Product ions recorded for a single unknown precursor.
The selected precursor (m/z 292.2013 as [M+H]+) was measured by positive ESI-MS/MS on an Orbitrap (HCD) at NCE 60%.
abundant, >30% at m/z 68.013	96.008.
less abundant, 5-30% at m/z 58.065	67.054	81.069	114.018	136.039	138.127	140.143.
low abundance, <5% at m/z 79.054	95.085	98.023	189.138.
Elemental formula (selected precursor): C16H26N3O2+. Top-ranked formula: C16H25N3O2. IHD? 6. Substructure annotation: amide, primary amine, pyrrolidine. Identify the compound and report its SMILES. C1CCCCC12CCN(C(=O)c1conc1C(C)(C)N)C2.
